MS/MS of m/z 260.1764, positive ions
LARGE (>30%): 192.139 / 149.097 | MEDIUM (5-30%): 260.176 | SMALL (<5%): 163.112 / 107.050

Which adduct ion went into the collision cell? [M+H]+
Mass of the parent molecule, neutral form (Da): 259.1685
What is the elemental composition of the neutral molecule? C15H21N3O
What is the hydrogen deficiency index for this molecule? 7
Which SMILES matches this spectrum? CCCOc1cccc(CNCCn2ccnc2)c1
Instrument: Bruker timsTOF Pro 2
Which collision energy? 20 eV
Collision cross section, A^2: 159.2
